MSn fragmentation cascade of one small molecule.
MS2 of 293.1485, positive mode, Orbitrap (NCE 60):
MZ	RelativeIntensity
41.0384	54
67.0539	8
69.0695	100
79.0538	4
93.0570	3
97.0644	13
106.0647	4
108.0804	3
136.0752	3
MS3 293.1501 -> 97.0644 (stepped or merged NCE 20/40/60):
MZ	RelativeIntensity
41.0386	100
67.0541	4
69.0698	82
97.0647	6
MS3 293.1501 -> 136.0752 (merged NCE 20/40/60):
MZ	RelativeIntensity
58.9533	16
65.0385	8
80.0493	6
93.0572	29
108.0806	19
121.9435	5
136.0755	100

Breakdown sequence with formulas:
C15H21N2O4+ -(C9H12N2O3)-> C6H9O+
C15H21N2O4+ -(C7H11NO3)-> C8H10NO+
Adduct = [M+H]+
Formula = C15H20N2O4
Smiles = CCC1(C(=O)N2CCC(c3cc(C(=O)O)on3)CC2)CC1
